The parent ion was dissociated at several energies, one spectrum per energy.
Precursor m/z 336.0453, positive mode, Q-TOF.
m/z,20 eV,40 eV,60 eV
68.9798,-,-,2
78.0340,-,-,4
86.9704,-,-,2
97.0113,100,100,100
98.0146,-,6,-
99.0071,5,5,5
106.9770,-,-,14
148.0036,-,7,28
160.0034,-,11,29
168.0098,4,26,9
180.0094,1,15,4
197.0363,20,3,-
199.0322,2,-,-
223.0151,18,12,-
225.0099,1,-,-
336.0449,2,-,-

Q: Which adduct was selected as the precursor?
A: [M+H]+
Q: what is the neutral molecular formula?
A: C12H12F3N3OS2
Q: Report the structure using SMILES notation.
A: O=C(NCCc1nc(C(F)(F)F)cs1)NCc1cccs1
Q: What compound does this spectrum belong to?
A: 1-[(thiophen-2-yl)methyl]-3-{2-[4-(trifluoromethyl)-1,3-thiazol-2-yl]ethyl}urea
